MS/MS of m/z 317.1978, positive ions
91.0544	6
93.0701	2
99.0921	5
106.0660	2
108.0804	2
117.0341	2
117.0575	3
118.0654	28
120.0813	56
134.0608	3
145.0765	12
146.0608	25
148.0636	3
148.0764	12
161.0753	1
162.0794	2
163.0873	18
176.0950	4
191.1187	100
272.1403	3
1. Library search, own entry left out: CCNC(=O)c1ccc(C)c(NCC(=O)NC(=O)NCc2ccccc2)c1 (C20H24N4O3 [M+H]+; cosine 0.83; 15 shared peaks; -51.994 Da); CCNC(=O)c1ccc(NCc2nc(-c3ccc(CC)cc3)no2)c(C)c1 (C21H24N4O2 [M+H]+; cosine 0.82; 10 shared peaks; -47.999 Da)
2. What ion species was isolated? [M+H]+
3. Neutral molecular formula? C17H24N4O2
4. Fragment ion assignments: 191.1187 C11H15N2O+, 163.0873 C9H11N2O+, 148.0764 C9H10NO+, 146.0608 C9H8NO+, 145.0765 C9H9N2+, 120.0813 C8H10N+, 118.0654 C8H8N+, 91.0544 C7H7+
5. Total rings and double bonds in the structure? 8
6. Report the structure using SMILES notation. CCCCc1noc(CNc2cc(C(=O)NCC)ccc2C)n1
7. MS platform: Bruker timsTOF Pro 2
8. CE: 40 eV
9. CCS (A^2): 175.3
